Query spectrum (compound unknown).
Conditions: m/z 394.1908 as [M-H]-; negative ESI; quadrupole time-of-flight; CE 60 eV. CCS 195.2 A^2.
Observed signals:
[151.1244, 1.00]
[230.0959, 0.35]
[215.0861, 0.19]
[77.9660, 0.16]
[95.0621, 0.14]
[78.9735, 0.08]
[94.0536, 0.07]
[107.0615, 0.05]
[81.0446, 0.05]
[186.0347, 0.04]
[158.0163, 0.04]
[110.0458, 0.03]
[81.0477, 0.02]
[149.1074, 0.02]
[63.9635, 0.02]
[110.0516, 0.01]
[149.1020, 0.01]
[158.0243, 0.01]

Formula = C18H29N5O3S
Smiles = Cc1nn(CC(C)C)c(C)c1S(=O)(=O)NC1CCCOC1c1cnn(C)c1
